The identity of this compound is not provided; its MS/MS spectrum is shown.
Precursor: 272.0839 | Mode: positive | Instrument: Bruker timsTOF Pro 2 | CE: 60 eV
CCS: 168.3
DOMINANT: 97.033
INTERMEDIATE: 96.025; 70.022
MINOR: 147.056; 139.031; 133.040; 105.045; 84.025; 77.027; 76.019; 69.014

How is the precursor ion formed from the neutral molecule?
[M+H]+
Predicted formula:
C14H10FN3O2
Predicted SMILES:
COc1ccc(-c2noc(-c3ccncc3F)n2)cc1
